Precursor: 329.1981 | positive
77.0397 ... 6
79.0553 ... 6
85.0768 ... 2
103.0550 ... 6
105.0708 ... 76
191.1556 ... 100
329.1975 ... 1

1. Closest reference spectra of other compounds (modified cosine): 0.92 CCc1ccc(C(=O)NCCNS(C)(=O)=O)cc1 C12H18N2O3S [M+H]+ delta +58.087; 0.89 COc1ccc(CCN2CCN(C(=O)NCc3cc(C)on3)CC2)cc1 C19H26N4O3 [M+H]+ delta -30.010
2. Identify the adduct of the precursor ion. [M+H]+
3. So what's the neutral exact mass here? 328.1899
4. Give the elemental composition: C18H24N4O2
5. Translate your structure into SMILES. Cc1cccc(CN2CCN(C(=O)Nc3c(C)noc3C)CC2)c1
6. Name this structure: N-(3,5-dimethyl-1,2-oxazol-4-yl)-4-[(3-methylphenyl)methyl]piperazine-1-carboxamide
7. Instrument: Bruker timsTOF Pro 2
8. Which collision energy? 20/40/60 eV combined
9. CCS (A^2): 182.9
